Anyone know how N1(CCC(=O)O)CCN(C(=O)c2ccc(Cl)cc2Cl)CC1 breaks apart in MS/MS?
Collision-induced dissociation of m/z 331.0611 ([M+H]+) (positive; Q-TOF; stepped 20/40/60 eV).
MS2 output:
strong (>30%): 144.9614 [C6H3Cl2+] 172.9564 [C7H3Cl2O+] 331.0615 [C14H17Cl2N2O3+]
medium (5-30%): 108.9848 [C6H2Cl+] 271.0408 [C12H13Cl2N2O+] 288.0190 [C12H12Cl2NO3+]
weak (<5%): 215.9984 [C9H8Cl2NO+] 242.0139 [C11H10Cl2NO+]
CCS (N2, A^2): 177.4
